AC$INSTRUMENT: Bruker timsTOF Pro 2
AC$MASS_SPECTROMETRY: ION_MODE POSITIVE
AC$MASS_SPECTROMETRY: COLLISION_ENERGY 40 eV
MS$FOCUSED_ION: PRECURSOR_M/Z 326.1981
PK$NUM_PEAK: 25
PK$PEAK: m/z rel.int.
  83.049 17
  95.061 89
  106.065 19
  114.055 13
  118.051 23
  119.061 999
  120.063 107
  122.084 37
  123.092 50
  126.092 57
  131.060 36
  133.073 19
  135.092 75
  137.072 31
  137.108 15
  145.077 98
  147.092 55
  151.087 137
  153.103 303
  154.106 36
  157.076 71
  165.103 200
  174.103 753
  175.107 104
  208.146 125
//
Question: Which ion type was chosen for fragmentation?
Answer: [M+H]+
Question: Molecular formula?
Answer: C18H23N5O
Question: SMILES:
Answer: Cn1nccc1C1OCCC1CNCCn1cnc2ccccc21
